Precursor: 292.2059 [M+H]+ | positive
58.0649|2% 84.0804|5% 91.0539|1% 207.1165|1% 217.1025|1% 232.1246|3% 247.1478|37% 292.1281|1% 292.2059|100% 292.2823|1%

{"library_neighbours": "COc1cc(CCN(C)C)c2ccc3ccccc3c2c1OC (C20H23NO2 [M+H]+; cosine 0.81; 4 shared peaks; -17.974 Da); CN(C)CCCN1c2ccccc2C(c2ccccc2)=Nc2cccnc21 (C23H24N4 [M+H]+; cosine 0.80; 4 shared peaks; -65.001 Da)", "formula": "C21H25N", "neutral_losses": "C2H7N (dimethylamine or ethylamine) to 247.1478", "rdbe": "10", "class": "Anthracenes", "smiles": "CN(C)CCC=C1c2ccccc2C(C)(C)c2ccccc21", "name": "Melitracen", "instrument": "Orbitrap ID-X", "collision_energy": "NCE 20"}
